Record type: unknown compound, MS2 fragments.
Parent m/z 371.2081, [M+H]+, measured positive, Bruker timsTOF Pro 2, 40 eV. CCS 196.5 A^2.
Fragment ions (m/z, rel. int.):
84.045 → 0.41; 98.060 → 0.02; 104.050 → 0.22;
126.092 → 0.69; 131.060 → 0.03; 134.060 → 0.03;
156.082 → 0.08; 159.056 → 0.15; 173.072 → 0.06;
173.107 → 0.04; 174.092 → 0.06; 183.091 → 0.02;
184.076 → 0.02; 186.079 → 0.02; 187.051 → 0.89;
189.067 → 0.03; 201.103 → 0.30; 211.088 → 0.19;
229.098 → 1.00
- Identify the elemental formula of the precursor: C20H27N4O3+
- Exercise: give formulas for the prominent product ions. 229.098 C13H13N2O2+, 201.103 C12H13N2O+, 187.051 C10H7N2O2+, 126.092 C7H12NO+, 84.045 C4H6NO+
- Which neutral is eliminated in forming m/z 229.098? C7H14N2O
- Provide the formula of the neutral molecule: C20H26N4O3
- Please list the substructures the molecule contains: amide; lactam; benzene ring; pyrazole
- Give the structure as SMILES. CCCOc1cn(-c2ccccc2)nc1C(=O)NC1CC(=O)N(C(C)C)C1
